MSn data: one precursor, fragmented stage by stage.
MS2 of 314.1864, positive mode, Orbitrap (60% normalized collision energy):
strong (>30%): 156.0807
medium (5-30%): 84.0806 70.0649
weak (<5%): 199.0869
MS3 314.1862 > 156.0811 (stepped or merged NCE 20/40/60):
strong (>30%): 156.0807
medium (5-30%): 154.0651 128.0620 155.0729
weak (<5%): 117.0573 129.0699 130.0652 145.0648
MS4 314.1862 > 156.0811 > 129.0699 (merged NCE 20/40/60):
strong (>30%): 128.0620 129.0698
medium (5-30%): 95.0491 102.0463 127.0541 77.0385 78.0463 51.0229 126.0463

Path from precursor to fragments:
C18H24N3O2+ -(C7H14N2O2)-> C11H10N+ -(CHN)-> C10H9+
{"adduct": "[M+H]+", "formula": "C18H23N3O2", "smiles": "O=C(NCCc1cccc2cccnc12)N1CCC(OC)CC1"}
